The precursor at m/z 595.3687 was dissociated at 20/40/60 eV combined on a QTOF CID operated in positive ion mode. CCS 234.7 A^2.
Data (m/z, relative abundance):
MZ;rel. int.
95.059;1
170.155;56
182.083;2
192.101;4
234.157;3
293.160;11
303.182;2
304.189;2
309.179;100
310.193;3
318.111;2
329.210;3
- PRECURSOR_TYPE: [2M+Na]+
- Give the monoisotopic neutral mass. 286.1893
- Assign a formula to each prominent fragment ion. 309.179 C14H26N2NaO4+; 192.101 C11H14NO2+; 170.155 C10H20NO+
- Give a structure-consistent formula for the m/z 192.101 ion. C11H14NO2+
- Give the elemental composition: C14H26N2O4
- In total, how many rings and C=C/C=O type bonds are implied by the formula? 3
- Molecular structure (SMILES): CC1CN(C(C(=O)NC(C)C(=O)O)C(C)C)CC(C)O1
